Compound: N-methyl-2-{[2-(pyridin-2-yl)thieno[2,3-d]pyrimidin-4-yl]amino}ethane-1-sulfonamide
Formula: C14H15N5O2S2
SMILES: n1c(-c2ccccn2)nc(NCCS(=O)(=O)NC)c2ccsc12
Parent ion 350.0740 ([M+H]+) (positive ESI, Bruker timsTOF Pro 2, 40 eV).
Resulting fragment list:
strong (>30%): 212.0285 228.0473 255.0709
medium (5-30%): 105.0452 124.0095 131.0608 230.0478 241.0545 253.0548 257.0685 350.0739
weak (<5%): 78.0341 227.0471 271.0652 319.0324
